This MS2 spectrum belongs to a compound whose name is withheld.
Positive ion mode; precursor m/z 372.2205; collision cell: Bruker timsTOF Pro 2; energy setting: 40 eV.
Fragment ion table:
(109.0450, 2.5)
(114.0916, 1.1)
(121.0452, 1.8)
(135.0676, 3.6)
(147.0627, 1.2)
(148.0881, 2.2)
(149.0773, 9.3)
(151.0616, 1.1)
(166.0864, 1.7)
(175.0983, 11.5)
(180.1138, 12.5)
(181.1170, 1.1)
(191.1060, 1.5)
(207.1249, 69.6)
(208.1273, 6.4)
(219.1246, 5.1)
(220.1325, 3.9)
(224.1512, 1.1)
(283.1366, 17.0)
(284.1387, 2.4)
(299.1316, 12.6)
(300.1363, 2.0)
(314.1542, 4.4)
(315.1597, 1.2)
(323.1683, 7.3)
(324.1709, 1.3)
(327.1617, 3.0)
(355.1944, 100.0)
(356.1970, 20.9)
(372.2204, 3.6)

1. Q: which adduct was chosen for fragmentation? [M+H]+
2. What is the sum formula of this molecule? C20H26FN5O
3. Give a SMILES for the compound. n1cnc(N2CC(OC)CC2CN)cc1NCC1(c2cccc(F)c2)CC1
